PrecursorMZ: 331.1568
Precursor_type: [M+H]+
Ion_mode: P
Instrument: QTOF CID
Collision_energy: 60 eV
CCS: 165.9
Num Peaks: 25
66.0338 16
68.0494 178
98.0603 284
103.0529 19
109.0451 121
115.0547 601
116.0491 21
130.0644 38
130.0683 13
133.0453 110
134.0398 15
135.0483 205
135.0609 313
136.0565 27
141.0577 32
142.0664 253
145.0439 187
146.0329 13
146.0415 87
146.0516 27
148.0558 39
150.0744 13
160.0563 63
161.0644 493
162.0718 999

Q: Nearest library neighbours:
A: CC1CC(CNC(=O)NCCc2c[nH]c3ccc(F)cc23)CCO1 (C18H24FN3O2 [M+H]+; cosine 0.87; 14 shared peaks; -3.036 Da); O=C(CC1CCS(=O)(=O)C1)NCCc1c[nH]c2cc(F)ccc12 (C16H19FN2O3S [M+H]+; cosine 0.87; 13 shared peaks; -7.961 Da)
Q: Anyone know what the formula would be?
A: C17H19FN4O2
Q: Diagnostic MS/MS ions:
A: 109.0451 = fluorobenzyl
Q: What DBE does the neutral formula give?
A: 10
Q: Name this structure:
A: 3-[(3,5-dimethyl-1,2-oxazol-4-yl)methyl]-1-[2-(6-fluoro-1H-indol-3-yl)ethyl]urea
Q: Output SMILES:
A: Cc1noc(C)c1CNC(=O)NCCc1c[nH]c2cc(F)ccc12
